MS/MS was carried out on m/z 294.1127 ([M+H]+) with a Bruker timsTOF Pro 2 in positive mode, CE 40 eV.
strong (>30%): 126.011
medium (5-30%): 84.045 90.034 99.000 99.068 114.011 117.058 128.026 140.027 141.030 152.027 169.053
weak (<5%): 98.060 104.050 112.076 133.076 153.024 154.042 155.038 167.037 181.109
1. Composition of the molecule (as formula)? C13H16ClN5O
2. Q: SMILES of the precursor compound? C1CN(Cc2ncccc2Cl)CC(Cn2ccnn2)O1
3. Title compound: 4-[(3-chloropyridin-2-yl)methyl]-2-[(1H-1,2,3-triazol-1-yl)methyl]morpholine
